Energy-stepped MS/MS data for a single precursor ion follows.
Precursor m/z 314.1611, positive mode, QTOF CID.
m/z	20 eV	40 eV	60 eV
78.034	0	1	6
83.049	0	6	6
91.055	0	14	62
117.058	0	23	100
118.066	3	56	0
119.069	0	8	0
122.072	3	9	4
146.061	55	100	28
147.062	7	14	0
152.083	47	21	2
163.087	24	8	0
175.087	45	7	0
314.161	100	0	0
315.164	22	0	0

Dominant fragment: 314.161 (C16H20N5O2+) at low energy, 117.058 (C8H7N+) at high energy.
{"adduct": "[M+H]+", "fragments": "175.087 C10H11N2O+, 163.087 C9H11N2O+, 152.083 C7H10N3O+, 146.061 C9H8NO+, 118.066 C8H8N+, 117.058 C8H7N+", "formula": "C16H19N5O2", "smiles": "O=C(NCC1CCOC1c1ncn[nH]1)c1cccnc1C1CC1"}
